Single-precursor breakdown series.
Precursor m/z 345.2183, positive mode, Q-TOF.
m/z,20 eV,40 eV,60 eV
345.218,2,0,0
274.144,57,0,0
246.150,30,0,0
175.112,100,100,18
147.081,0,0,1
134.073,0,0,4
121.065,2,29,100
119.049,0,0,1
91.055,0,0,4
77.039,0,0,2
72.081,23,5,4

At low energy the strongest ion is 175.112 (C12H15O+), but at high energy 121.065 (C8H9O+) outgrows it.
Q: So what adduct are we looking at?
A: [M+H]+
Q: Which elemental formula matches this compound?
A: C20H28N2O3
Q: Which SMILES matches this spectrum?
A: COc1ccc(C2(C(=O)NC(C)C(=O)N3CCCC3)CCCC2)cc1
